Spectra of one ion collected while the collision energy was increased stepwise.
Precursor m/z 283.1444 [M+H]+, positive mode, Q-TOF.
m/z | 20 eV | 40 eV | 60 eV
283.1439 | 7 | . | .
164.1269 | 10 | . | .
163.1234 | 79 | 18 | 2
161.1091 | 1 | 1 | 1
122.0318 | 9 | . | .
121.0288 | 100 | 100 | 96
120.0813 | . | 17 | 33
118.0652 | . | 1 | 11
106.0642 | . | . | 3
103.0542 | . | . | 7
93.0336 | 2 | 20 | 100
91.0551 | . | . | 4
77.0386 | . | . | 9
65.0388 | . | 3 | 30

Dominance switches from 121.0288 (C7H5O2+) to 93.0336 (C6H5O+) across the collision energy range.
Assign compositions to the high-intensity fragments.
163.1234 C10H15N2+; 121.0288 C7H5O2+; 120.0813 C8H10N+; 118.0652 C8H8N+; 93.0336 C6H5O+; 65.0388 C5H5+
Suggest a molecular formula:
C17H18N2O2
In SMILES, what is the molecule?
O=C(c1ccc(O)cc1)N1CCN(c2ccccc2)CC1
